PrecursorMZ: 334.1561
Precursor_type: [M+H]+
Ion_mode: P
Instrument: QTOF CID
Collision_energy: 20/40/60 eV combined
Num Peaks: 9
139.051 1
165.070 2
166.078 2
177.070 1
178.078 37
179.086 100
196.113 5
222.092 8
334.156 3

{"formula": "C20H19N3O2", "rdbe": "13", "groups": "urea, benzene ring", "smiles": "Cc1cc(CNC(=O)N2Cc3ccccc3-c3ccccc3C2)no1"}
